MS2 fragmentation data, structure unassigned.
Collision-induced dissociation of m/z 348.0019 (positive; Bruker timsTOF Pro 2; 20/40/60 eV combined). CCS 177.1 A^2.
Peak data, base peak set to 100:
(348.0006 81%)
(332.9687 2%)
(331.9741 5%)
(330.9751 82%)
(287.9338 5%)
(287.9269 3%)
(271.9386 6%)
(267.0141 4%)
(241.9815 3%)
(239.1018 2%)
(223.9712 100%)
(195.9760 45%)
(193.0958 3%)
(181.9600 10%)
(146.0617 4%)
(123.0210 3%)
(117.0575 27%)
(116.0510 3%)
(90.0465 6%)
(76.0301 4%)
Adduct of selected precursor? [M+H]+
Formula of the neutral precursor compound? C11H14BrN3O3S
What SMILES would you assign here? NCCNS(=O)(=O)c1cc2c(cc1Br)CCC(=O)N2
